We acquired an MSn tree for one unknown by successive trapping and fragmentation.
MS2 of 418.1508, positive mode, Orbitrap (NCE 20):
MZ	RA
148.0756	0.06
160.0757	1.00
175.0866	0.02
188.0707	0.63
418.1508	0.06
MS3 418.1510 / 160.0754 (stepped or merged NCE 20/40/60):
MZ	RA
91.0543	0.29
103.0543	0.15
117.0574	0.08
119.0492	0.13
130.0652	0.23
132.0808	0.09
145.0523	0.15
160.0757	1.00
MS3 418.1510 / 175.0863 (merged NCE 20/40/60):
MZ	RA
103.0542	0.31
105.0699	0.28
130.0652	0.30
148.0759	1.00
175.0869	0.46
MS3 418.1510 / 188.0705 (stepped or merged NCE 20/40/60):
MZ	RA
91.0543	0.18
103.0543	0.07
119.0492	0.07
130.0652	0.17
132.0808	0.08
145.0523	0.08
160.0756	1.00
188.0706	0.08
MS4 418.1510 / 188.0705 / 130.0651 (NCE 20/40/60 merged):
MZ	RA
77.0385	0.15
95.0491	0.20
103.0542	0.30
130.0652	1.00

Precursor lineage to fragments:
C22H20N5O4+, minus C12H10N4O3 gives C10H10NO+
adduct: [M+H]+
formula: C22H19N5O4
smiles: CC1(c2cccc(-c3noc(CN4CCc5ccccc5C4=O)n3)c2)NC(=O)NC1=O
